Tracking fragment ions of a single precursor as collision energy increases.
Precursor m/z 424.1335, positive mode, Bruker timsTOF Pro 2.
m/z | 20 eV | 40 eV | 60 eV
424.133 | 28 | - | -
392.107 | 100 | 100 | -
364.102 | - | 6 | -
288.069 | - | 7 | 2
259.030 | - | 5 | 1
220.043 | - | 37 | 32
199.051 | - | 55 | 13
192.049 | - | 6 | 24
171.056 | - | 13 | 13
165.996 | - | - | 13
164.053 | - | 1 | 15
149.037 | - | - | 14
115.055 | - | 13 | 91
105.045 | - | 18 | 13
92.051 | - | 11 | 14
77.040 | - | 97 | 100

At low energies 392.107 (C21H18N3O3S+) dominates the spectrum; 77.040 (C6H5+) does so at high energies.
adduct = [M+H]+
fragments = 392.107 C21H18N3O3S+; 220.043 C11H10NO2S+; 199.051 C11H7N2O2+; 192.049 C10H10NOS+; 171.056 C10H7N2O+; 165.996 C7H4NO2S+; 164.053 C9H10NS+; 77.040 C6H5+
formula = C22H21N3O4S
smiles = COC(=O)c1c(NC(=O)c2ccc(=O)n(-c3ccccc3)n2)sc2c1CCCCC2
